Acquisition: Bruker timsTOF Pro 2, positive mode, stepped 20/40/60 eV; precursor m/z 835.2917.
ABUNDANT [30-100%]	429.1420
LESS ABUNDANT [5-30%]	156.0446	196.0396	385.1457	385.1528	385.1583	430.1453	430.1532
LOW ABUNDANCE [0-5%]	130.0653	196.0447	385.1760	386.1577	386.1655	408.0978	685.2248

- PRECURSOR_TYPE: [2M+Na]+
- Computed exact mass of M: 406.1529
- Molecular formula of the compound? C23H22N2O5
- Rings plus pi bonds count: 14
- Give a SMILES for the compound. COc1cc2c(cc1OC)C(CC(=O)O)N(C(=O)c1cccc3cccnc13)CC2
